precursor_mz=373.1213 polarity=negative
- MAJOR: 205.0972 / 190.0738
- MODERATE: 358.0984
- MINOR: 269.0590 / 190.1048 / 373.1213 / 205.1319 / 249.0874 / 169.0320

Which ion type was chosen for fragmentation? [M-H]-
Candidate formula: C19H22N2O4S
Main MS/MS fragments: 358.0984 C18H18N2O4S-, 205.0972 C11H13N2O2-, 190.0738 C10H10N2O2-
Annotation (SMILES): COc1ccc(NS(=O)(=O)CCc2ccccc2)cc1N1CCCC1=O
MS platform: Orbitrap ID-X
Collision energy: NCE 30
